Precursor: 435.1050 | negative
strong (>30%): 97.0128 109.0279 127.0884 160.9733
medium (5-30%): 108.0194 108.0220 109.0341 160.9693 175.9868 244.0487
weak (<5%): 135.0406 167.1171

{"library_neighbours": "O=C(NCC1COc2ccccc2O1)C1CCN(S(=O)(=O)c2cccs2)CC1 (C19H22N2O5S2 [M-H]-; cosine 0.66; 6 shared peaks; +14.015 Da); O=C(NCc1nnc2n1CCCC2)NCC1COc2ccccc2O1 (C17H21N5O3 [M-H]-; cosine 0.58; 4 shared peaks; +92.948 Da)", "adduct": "[M-H]-", "formula": "C20H24N2O5S2", "fragments": "127.0884 C6H11N2O-; 109.0279 C6H5O2-; 97.0128 C5H5S-", "smiles": "c12ccccc1OC(CNC(=O)C1CCCN(S(=O)(=O)c3ccc(C)s3)C1)CO2", "instrument": "Bruker timsTOF Pro 2", "collision_energy": "60 eV", "ccs": "203.3"}
